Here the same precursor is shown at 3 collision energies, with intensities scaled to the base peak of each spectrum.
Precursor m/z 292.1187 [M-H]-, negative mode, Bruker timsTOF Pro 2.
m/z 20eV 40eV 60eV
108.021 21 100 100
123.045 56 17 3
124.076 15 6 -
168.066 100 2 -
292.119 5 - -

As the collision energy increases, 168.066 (C8H10NO3-) gives way to 108.021 (C6H4O2-) as the dominant ion.
1. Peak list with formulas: 168.066 C8H10NO3-, 124.076 C7H10NO-, 123.045 C7H7O2-, 108.021 C6H4O2-
2. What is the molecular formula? C15H19NO5
3. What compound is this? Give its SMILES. COc1ccccc1OCCC(=O)N1CCC(C(=O)O)C1
4. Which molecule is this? 1-[3-(2-methoxyphenoxy)propanoyl]pyrrolidine-3-carboxylic acid
